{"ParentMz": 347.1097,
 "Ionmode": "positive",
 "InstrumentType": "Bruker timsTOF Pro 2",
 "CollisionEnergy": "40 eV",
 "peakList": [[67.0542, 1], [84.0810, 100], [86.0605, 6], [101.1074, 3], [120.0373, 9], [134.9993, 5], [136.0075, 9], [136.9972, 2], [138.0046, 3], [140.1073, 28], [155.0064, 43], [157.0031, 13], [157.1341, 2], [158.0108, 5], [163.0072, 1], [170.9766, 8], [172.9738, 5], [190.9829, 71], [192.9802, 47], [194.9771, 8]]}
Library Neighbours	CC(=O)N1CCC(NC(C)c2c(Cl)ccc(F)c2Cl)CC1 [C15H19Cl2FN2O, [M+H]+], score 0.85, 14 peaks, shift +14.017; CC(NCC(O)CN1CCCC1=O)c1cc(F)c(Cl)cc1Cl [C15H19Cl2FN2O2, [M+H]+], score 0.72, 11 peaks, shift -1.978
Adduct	[M+H]+
Formula	C16H21Cl2FN2O
Precursor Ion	C16H22Cl2FN2O+
Smiles	CCC(=O)N1CCC(NC(C)c2c(Cl)ccc(F)c2Cl)CC1
